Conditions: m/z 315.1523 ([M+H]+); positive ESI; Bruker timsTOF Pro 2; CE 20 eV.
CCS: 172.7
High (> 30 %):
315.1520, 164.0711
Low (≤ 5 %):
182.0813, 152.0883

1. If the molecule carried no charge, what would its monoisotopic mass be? 314.1442
2. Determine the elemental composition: C15H20F2N2O3
3. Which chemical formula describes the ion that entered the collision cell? C15H21F2N2O3+
4. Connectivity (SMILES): CCc1nc(O)c(C(=O)N2CCC(O)(C(F)F)CC2)cc1C
